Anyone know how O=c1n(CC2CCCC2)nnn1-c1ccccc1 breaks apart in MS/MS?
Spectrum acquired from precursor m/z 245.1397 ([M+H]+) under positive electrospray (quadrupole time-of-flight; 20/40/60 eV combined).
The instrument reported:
intense (> 30 %): 163.0624 [C7H7N4O+]
moderate (5–30 %): 135.0560	77.0396 [C6H5+]	245.1404 [C13H17N4O+]	107.0611	120.0452	92.0503
faint (≤ 5 %): 80.0504
